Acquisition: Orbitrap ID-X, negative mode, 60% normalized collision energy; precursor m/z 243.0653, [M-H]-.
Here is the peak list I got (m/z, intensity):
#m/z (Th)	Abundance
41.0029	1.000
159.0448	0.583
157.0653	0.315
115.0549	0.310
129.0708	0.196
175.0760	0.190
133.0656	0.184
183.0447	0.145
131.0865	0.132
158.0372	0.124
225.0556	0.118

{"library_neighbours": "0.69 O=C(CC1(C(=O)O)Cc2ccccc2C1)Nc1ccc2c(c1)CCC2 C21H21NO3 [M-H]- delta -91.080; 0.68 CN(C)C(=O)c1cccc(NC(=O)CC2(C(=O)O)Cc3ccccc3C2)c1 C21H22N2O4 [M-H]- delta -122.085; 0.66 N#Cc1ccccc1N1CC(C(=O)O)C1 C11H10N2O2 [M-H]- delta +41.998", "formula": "C14H12O4", "fragments": "225.0556 C14H9O3-", "rdbe": "9", "class": "Stilbenes", "groups": "phenol; benzene ring", "name": "Oxyresveratrol", "smiles": "Oc1cc(O)cc(C=Cc2ccc(O)cc2O)c1", "main_family": "Moraceae"}
